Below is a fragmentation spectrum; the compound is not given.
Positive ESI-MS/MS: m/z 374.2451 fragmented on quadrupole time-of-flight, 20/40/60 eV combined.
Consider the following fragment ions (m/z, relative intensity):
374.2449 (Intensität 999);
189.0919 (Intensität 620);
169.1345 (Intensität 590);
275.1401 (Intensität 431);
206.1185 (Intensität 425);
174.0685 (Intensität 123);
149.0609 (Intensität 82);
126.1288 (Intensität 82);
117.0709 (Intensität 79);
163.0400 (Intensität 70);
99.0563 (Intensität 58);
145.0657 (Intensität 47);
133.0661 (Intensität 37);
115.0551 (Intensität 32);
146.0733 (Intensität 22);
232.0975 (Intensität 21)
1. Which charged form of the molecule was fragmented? [M+H]+
2. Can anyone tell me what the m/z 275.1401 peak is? C15H19N2O3+
3. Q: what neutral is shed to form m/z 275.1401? C6H13N
4. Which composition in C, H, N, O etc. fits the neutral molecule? C21H31N3O3
5. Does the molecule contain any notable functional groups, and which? tertiary amine, urea, benzene ring, piperidine, pyrrolidine
6. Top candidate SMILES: CC1CCN(CCNC(=O)N2CCCC2c2cccc3c2OCCO3)CC1
